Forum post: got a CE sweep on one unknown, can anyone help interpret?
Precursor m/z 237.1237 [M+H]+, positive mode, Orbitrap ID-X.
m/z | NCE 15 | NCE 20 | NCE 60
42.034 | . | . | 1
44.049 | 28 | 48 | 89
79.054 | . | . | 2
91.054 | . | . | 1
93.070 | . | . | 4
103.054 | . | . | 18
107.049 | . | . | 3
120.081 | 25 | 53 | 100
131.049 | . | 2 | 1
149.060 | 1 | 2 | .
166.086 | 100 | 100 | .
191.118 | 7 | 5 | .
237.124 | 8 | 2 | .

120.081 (C8H10N+) becomes the base peak at high energy, while 166.086 (C9H12NO2+) holds that role at low energy.
Q: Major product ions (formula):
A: 166.086 C9H12NO2+, 120.081 C8H10N+, 103.054 C8H7+, 44.049 C2H6N+
Q: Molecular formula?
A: C12H16N2O3
Q: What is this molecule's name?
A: Ala-phe
Q: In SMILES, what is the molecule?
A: C(c1ccccc1)C(NC(=O)C(C)N)C(=O)O
